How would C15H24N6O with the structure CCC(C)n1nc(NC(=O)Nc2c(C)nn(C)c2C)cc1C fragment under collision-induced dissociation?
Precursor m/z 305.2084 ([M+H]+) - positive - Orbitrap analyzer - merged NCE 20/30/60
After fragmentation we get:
medium [5-30%]: 124.050 [C5H6N3O+], 180.113 [C9H14N3O+], 260.151 [C13H18N5O+] | large [30-100%]: 98.071 [C4H8N3+], 126.103 [C6H12N3+], 152.082 [C7H10N3O+], 154.134 [C8H16N3+], 305.209 [C15H25N6O+]
